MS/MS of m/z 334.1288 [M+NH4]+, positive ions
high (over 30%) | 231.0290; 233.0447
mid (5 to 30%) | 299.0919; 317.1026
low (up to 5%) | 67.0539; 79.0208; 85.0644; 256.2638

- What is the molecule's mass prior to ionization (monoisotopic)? 316.0947
- Assigned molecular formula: C17H16O6
- Major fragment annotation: 299.0919 C17H15O5+; 233.0447 C12H9O5+; 231.0290 C12H7O5+
- What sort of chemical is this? Coumarins and derivatives / Furanocoumarins
- Translate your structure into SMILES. c1coc2c(OCC3OC3(C)C)c3oc(=O)ccc3c(OC)c12
- State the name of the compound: Byakangelicol
- Which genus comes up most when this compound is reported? Angelica
- Instrument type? Orbitrap ID-X
- Which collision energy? NCE 15
